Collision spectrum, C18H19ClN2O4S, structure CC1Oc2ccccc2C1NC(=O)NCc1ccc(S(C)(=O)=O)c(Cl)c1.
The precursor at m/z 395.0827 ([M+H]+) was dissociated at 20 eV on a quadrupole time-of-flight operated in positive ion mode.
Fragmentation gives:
133.066 | 57%; 227.129 | 6%; 263.027 | 100%; 264.026 | 2%; 265.103 | 6%
CCS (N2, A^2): 180.1
